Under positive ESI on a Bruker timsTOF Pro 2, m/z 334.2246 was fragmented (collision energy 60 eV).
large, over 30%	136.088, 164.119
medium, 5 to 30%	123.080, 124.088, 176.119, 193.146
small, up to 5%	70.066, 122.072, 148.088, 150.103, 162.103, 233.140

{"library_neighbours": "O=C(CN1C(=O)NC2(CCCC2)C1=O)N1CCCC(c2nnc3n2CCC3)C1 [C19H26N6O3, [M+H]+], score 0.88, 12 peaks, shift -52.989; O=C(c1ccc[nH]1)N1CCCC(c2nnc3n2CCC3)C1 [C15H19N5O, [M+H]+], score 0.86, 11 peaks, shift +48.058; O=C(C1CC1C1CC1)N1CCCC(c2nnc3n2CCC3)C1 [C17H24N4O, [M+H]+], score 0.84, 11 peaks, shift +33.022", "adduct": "[M+H]+", "formula": "C17H27N5O2", "fragments": "193.146 C10H17N4+; 176.119 C10H14N3+; 164.119 C9H14N3+; 136.088 C7H10N3+; 124.088 C6H10N3+", "smiles": "CC(C)(C)C(=O)NCC(=O)N1CCCC(c2nnc3n2CCC3)C1"}
